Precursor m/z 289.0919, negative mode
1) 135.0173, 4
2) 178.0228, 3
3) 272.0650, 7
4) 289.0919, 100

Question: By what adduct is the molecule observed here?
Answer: [M-H]-
Question: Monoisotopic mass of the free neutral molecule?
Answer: 290.0991
Question: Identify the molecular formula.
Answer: C11H13F3N4O2
Question: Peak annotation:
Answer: 272.0650 C11H9F3N3O2-; 135.0173 C4H2F3N2-
Question: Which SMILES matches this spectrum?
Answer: NC(=O)C1CCCN(C(=O)c2cc(C(F)(F)F)[nH]n2)C1
Question: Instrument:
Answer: Orbitrap ID-X
Question: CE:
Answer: NCE 20%
